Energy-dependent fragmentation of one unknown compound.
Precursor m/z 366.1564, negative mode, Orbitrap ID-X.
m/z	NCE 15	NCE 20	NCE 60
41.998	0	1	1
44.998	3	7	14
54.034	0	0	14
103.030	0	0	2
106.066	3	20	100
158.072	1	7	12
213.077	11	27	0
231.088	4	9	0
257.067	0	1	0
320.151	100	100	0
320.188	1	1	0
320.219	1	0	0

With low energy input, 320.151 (C18H18N5O-) is the prominent product ion; with high energy input, 106.066 (C7H8N-) is.
{"adduct": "[M+HCOO]-", "formula": "C18H19N5O", "smiles": "Cc1ccccc1NC(=O)NCc1cc(-c2ccncc2)nn1C"}
